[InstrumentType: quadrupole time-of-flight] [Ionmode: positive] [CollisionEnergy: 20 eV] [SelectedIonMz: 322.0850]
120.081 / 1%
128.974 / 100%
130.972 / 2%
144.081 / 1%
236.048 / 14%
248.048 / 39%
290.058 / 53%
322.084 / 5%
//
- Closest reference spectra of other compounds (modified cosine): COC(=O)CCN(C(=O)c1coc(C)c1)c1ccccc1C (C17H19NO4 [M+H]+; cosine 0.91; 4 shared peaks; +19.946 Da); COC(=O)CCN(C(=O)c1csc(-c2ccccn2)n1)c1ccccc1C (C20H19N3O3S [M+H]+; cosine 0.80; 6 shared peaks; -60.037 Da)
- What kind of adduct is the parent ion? [M+H]+
- If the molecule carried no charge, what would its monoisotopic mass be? 321.0768
- Provide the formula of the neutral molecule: C16H16ClNO4
- Fragment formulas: 290.058 C15H13ClNO3+, 248.048 C13H11ClNO2+, 236.048 C12H11ClNO2+, 128.974 C5H2ClO2+
- Name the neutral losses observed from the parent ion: CH4O (methanol) to 290.058
- Report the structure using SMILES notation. COC(=O)CCN(C(=O)c1ccoc1Cl)c1ccccc1C
- Name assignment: methyl 3-[1-(2-chlorofuran-3-yl)-N-(2-methylphenyl)formamido]propanoate
